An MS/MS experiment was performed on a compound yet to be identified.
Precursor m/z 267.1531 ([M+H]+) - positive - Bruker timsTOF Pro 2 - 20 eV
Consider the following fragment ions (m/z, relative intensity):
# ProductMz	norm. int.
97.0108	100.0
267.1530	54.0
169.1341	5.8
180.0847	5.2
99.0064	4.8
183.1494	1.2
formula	C14H22N2OS
smiles	CCCC(=O)NC1CCCN(Cc2cccs2)C1
